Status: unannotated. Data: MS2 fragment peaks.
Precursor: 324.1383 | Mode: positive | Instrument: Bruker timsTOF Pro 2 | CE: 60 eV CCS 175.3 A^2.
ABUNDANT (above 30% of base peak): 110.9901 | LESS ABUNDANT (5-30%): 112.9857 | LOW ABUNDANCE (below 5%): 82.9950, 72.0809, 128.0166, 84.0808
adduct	[M+H]+
formula	C15H21N3O3S
smiles	CCN1CCCN(C(=O)CCNC(=O)c2cccs2)CC1=O
